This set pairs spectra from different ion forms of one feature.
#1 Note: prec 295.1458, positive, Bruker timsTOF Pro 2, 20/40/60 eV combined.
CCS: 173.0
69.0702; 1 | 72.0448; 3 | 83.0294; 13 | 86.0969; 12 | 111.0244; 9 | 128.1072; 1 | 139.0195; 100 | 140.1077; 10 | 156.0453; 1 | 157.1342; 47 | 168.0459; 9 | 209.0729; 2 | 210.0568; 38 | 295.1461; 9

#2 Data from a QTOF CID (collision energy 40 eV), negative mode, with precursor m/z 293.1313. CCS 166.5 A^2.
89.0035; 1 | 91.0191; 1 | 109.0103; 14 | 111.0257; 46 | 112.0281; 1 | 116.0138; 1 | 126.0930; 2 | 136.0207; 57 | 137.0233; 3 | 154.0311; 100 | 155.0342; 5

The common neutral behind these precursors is 294.1385 from 295.1458 as [M+H]+, 294.1386 from 293.1313 as [M-H]-.
Provide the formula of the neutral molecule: C15H19FN2O3. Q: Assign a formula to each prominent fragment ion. from the [M+H]+ precursor, 210.0568 C10H9FNO3+, 157.1342 C8H17N2O+, 139.0195 C7H4FO2+, 86.0969 C5H12N+, 83.0294 C5H4F+. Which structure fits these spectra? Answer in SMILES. O=C(CCNC(=O)c1ccc(F)cc1O)NC1CCCC1. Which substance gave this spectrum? N-cyclopentyl-3-[(4-fluoro-2-hydroxyphenyl)formamido]propanamide.
